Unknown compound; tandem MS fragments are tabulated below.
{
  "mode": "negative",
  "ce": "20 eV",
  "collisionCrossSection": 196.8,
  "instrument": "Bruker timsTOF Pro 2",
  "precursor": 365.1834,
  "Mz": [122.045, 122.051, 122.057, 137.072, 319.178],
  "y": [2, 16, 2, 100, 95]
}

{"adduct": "[M+HCOO]-", "neutral_mass": "320.1848", "fragments": "319.178 C16H23N4O3-; 137.072 C7H9N2O-", "formula": "C16H24N4O3", "rdbe": "7", "smiles": "COc1ncc(C)cc1NC(=O)NCC1CCN(C(C)=O)CC1"}
